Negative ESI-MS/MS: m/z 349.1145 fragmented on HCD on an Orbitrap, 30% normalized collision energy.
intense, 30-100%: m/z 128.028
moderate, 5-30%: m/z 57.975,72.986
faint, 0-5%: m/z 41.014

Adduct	[M-H]-
Neutral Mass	350.1213
Precursor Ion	C16H18FN4O2S-
Fragments	128.028 C4H6N3S-
Formula	C16H19FN4O2S
Rdbe	9
Groups	urea, benzene ring, aryl fluoride
Name	3-(5-ethyl-1,3,4-thiadiazol-2-yl)-1-[4-(4-fluorophenyl)oxan-4-yl]urea
Smiles	CCc1nnc(NC(=O)NC2(c3ccc(F)cc3)CCOCC2)s1
